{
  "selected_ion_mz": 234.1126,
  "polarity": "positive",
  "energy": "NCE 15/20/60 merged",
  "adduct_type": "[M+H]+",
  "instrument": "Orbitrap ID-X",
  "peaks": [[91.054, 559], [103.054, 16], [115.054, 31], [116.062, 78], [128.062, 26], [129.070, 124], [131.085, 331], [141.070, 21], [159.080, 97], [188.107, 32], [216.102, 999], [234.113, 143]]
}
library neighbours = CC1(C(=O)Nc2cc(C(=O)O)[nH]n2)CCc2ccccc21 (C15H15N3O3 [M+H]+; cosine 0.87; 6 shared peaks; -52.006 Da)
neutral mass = 233.1052
formula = C13H15NO3
neutral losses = H2O (water) to 216.102
rdbe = 7
smiles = C(=O)(O)C1(Cc2ccccc2)CCN(C)C1=O
name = 3-benzyl-1-methyl-2-oxopyrrolidine-3-carboxylic acid
